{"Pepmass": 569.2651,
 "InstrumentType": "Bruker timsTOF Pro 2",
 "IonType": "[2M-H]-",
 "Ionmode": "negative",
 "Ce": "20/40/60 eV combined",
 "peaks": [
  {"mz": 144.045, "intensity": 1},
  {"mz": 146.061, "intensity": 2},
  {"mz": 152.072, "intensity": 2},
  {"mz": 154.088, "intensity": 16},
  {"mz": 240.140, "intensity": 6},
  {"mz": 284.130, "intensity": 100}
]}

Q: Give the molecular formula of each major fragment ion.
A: 284.130 C17H18NO3-; 240.140 C16H18NO-; 154.088 C8H12NO2-
Q: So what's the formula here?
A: C17H19NO3
Q: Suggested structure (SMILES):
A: O=C(O)C1CC12CCN(C(=O)C1Cc3ccccc31)CC2
